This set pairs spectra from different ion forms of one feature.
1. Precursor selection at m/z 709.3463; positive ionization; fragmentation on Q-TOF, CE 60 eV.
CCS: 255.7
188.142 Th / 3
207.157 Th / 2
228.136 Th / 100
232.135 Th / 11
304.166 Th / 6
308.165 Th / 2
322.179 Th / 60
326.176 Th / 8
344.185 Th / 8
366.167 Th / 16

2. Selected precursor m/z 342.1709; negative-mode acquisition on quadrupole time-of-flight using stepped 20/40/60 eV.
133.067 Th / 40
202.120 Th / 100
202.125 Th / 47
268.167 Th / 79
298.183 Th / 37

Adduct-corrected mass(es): 343.1785 from 709.3463 as [2M+Na]+, 343.1782 from 342.1709 as [M-H]-.
Formula	C20H25NO4
Fragments	from the [2M+Na]+ precursor, 366.167 C20H25NNaO4+, 326.176 C20H24NO3+, 304.166 C19H23NNaO+, 232.135 C14H18NO2+, 228.136 C13H19NNaO+
Smiles	O=C(O)C1(C(=O)N2CCCC(CO)(Cc3ccccc3)C2)CC=CC1
